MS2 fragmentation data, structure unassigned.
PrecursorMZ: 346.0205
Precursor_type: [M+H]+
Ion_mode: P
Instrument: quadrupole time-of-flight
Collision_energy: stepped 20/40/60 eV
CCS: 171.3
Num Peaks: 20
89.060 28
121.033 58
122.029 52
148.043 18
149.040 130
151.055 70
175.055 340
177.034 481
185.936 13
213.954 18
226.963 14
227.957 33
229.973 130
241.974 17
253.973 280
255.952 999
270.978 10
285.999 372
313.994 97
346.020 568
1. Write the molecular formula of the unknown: C12H13BrFN3O3
2. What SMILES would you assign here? COCC(OC)C(=O)Nc1nc2cc(Br)c(F)cc2[nH]1
